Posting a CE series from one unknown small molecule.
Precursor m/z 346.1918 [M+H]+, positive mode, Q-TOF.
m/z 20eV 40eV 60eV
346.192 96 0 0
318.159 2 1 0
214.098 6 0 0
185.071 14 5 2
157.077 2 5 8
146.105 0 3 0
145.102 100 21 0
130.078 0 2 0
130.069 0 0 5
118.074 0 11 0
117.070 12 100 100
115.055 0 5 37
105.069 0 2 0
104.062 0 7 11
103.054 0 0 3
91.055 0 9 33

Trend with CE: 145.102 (C11H13+) dominant early, 117.070 (C9H9+) dominant late.
- Peak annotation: 185.071 C11H9N2O+, 145.102 C11H13+, 117.070 C9H9+, 115.055 C9H7+, 104.062 C8H8+, 91.055 C7H7+
- Formula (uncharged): C22H23N3O
- What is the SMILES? O=C(Cc1ccc(-n2cccn2)cc1)NCc1ccc(C2CCC2)cc1
- Identity: N-[(4-cyclobutylphenyl)methyl]-2-[4-(1H-pyrazol-1-yl)phenyl]acetamide
